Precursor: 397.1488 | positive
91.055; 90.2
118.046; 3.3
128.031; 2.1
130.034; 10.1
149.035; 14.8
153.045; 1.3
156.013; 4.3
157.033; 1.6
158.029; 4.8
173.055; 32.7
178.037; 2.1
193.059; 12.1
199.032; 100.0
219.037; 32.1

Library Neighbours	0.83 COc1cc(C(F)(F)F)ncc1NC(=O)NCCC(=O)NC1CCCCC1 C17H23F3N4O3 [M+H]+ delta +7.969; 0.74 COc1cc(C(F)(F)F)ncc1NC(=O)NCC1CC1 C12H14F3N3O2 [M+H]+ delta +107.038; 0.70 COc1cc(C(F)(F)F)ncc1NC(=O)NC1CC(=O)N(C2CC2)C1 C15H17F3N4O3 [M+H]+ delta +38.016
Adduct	[M+H]+
Candidate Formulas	C18H19F3N4O3 (+1.5 ppm), C15H26ClFN4O3S (+4.3 ppm), C16H27ClFN2O4P (+8.6 ppm); 144 CHNOPSFCl formulas within 10 ppm
Formula	C18H19F3N4O3
Smiles	C(=O)(NCCC(=O)NCc1ccccc1)Nc1cnc(C(F)(F)F)cc1OC
Instrument	Bruker timsTOF Pro 2
Collision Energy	60 eV
Ccs	252.6
